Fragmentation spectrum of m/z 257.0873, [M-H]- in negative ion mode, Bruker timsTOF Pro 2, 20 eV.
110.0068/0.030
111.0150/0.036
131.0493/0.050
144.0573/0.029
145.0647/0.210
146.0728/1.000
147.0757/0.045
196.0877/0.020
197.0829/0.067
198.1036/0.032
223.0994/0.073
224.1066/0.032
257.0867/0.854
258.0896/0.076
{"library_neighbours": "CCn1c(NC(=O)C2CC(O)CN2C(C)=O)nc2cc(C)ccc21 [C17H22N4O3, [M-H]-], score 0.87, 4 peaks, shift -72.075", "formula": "C13H14N4S", "precursor_ion": "C13H13N4S-", "smiles": "Cc1ncsc1CN(C)c1nc2ccccc2[nH]1"}
